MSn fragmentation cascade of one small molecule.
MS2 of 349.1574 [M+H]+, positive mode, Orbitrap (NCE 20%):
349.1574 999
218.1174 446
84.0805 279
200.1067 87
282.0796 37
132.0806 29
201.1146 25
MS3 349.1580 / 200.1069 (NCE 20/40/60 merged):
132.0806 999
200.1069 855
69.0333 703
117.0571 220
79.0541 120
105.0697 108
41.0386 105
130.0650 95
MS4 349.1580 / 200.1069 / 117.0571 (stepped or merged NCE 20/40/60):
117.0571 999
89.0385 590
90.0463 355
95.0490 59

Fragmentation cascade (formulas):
C18H25N2O3S+, minus C5H11NO2S gives C13H14NO+
Composition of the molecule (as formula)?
C18H24N2O3S
Please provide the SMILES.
Cc1cc2c(cc1S(=O)(=O)N1CCCCC1)N(C(=O)C1CC1)CC2
Structure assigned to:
1-CYCLOPROPANECARBONYL-5-METHYL-6-(PIPERIDINE-1-SULFONYL)-2,3-DIHYDRO-1H-INDOLE
